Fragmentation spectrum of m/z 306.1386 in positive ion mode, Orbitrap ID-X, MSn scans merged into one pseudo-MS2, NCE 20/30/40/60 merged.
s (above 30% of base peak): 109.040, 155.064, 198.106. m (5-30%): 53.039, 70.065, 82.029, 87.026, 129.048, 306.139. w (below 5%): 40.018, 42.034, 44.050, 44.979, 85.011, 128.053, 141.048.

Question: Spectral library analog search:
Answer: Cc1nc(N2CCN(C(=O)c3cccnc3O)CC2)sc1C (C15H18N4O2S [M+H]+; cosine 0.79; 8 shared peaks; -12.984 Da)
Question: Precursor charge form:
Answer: [M+H]+
Question: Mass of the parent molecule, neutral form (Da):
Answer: 305.1310
Question: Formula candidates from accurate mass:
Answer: C14H19N5OS (+1.0 ppm), C11H20FN5O2S (-2.8 ppm), C11H17F6N3 (-4.4 ppm), C19H16FN3 (-4.9 ppm); 14 CHNOPSFCl formulas within 5 ppm
Question: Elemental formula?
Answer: C14H19N5OS
Question: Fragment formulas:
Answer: 198.106 C9H16N3S+; 155.064 C7H11N2S+; 129.048 C5H9N2S+; 109.040 C5H5N2O+; 70.065 C4H8N+
Question: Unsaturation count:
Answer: 8
Question: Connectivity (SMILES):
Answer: Cc1nc(N2CCN(C(=O)c3cn[nH]c3C)CC2)sc1C
